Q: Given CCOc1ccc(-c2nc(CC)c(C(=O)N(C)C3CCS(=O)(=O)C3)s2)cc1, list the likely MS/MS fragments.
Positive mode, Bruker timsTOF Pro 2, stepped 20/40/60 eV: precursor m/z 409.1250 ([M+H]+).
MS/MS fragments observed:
HIGH (>30%): 409.1256 / 260.0746
MID (5-30%): 317.1321 / 291.1160 / 232.0796 / 232.0434 / 206.0633 / 204.0484 / 165.0376 / 137.0062 / 120.0449 / 85.0108
